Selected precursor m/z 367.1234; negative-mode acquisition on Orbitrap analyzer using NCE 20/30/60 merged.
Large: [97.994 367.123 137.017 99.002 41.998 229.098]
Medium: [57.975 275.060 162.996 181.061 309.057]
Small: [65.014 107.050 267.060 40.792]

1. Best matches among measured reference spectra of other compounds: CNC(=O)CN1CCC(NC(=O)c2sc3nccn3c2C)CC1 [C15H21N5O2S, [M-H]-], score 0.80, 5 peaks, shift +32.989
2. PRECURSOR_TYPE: [M-H]-
3. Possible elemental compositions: C19H20N4O2S (-0.1 ppm), C17H14F2N8 (-0.7 ppm), C18H22ClFN2O3 (+1.0 ppm), C15H23ClF2N2O4 (-2.1 ppm), C13H22ClF5N2O2 (+4.6 ppm); 52 CHNOPSFCl formulas within 5 ppm
4. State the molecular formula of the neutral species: C19H20N4O2S
5. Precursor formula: C19H19N4O2S-
6. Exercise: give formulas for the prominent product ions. 275.060 C12H11N4O2S-, 229.098 C13H13N2O2-, 162.996 C7H3N2OS-, 137.017 C6H5N2S-, 41.998 CNO-
7. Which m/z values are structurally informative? 41.998 = cyanate
8. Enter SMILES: O=C1NCCCN(C(=O)Cc2csc3nccn23)C1Cc1ccccc1
